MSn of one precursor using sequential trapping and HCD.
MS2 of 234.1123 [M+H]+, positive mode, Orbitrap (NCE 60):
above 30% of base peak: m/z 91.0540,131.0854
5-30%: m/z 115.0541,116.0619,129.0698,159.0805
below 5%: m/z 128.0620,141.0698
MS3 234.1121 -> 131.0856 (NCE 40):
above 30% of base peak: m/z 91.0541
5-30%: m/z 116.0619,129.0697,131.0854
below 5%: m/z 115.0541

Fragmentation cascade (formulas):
C13H16NO3+ -(C3H5NO3)-> C10H11+
formula: C13H15NO3
smiles: CN1CCC(Cc2ccccc2)(C(=O)O)C1=O
